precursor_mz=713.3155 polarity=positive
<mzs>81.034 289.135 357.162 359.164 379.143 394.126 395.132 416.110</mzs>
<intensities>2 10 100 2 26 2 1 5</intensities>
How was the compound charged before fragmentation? [2M+H]+
What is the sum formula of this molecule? C20H21FN2O3
Ion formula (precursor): C40H43F2N4O6+
Does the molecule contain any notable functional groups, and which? amide; lactam; benzene ring; pyrrolidine; furan; aryl fluoride
Annotated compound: 4-[3-(4-fluorophenyl)pyrrolidine-1-carbonyl]-1-[(furan-2-yl)methyl]pyrrolidin-2-one
2D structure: O=C1CC(C(=O)N2CCC(c3ccc(F)cc3)C2)CN1Cc1ccco1
MS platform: Bruker timsTOF Pro 2
Collision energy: 20 eV
Collision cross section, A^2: 263.5
